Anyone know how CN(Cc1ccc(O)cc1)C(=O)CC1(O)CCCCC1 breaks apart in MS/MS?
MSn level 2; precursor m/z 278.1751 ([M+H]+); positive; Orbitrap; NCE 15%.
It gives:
large: 260.164 [C16H22NO2+] / 154.122 [C9H16NO+]. medium: 107.049 [C7H7O+] / 166.123 [C10H16NO+] / 278.175 [C16H24NO3+].
